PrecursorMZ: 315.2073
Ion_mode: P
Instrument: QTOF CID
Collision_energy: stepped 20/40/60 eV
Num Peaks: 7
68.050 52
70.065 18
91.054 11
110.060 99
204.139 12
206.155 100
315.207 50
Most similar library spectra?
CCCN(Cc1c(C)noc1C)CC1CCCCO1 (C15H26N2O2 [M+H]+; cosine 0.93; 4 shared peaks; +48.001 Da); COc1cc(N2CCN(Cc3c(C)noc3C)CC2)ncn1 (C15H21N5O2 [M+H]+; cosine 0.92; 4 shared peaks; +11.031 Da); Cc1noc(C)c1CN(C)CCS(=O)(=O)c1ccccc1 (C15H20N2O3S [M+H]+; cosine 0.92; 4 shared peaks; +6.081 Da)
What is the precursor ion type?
[M+H]+
Formulas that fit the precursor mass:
C16H27FN2O3 (-1.7 ppm), C19H26N2O2 (+1.9 ppm), C14H26F4N2O (+6.0 ppm), C14H24F2N6 (-9.6 ppm); 18 CHNOPSFCl formulas within 10 ppm
Neutral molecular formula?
C19H26N2O2
Key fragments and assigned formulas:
206.155 C13H20NO+; 204.139 C13H18NO+; 110.060 C6H8NO+; 70.065 C4H8N+; 68.050 C4H6N+
Diagnostic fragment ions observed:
91.054 = benzyl/tropylium; 70.065 = pyrrolinium (proline/pyrrolidine immonium)
Detected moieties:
tertiary amine, benzene ring, pyrrolidine
Putative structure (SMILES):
Cc1noc(C)c1CN1CCC(OCCCc2ccccc2)C1
